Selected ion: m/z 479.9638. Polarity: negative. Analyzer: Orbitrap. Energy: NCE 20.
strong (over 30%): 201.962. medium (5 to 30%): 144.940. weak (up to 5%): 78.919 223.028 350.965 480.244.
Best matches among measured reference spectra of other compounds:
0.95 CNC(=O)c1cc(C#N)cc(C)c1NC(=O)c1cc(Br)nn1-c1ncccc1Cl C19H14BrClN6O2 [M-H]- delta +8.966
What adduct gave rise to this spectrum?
[M-H]-
What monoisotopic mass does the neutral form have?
480.9708
Deduce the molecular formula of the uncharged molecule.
C18H14BrCl2N5O2
Peak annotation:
223.028 C10H8ClN2O2-, 144.940 C3H2BrN2-
Chemical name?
Chlorantraniliprole
Assigned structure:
CNC(=O)c1cc(Cl)cc(C)c1NC(=O)c1cc(Br)nn1-c1ncccc1Cl
